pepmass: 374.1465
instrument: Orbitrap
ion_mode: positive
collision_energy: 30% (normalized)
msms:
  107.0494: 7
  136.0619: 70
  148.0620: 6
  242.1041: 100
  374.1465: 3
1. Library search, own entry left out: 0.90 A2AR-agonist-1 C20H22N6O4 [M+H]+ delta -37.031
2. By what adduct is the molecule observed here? [M+H]+
3. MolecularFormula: C17H19N5O5
4. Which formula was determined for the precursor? C17H20N5O5+
5. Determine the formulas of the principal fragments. 242.1041 C12H12N5O+; 148.0620 C6H6N5+; 136.0619 C5H6N5+; 107.0494 C7H7O+
6. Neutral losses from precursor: C5H8O4 (an anhydropentose) to 242.1041
7. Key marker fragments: 136.0619 = protonated adenine; 107.0494 = hydroxybenzyl
8. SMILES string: OCC1OC(n2cnc3c(NCc4ccc(O)cc4)ncnc32)C(O)C1O
9. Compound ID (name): N6-(4-Hydroxybenzyl)-adenosine
10. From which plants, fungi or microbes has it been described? Solanum lycopersicum, Gastrodia elata
